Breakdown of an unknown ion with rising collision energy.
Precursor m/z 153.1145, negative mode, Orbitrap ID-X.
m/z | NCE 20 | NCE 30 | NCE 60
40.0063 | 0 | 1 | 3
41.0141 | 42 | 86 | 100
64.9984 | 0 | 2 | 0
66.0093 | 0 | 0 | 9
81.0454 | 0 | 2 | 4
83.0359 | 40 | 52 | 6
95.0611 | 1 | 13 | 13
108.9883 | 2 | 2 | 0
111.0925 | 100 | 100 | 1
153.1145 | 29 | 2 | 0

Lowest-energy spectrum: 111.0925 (C6H11N2-) on top. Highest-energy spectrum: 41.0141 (CHN2-) on top.
- What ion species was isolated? [M-H]-
- Fragment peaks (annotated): 111.0925 C6H11N2-; 95.0611 C5H7N2-; 83.0359 C2H3N4-; 41.0141 CHN2-
- Formula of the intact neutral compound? C7H14N4
- Classification: Organic nitrogen compounds > Organonitrogen compounds > Guanidines
- Resolved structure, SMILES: N(=C(N)NC#N)C(C)(C)CC
- Which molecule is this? Guancydine
